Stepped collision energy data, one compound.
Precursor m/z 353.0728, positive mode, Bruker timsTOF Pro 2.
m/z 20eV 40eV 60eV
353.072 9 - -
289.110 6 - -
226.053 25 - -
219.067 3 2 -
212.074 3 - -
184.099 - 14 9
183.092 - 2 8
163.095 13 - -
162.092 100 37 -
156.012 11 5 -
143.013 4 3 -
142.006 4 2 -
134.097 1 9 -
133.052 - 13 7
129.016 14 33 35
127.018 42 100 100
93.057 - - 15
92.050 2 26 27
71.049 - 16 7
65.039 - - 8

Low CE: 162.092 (C10H12NO+) most intense. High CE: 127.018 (C9H3O+) most intense.
How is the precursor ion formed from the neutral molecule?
[M+H]+
Exercise: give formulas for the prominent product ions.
226.053 C10H12NO3S+; 162.092 C10H12NO+; 156.012 C6H6NO2S+; 127.018 C9H3O+; 93.057 C6H7N+; 92.050 C6H6N+; 71.049 C4H7O+
So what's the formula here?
C16H17ClN2O3S
Q: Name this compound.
N-{3-[(3-chlorophenyl)sulfamoyl]phenyl}butanamide
Give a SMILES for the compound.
CCCC(=O)Nc1cccc(S(=O)(=O)Nc2cccc(Cl)c2)c1
